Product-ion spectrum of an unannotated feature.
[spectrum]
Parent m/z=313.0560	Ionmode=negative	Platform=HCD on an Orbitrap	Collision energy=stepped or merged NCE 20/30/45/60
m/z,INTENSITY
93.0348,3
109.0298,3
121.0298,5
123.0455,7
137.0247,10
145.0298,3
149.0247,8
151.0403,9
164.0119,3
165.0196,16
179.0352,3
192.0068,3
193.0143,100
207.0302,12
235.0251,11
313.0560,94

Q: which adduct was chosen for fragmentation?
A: [M-H]-
Q: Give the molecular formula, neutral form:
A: C13H14O9
Q: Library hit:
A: Norbergenin
Q: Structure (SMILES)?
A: O=C1OC2C(OC(CO)C(O)C2O)c2c1cc(O)c(O)c2O
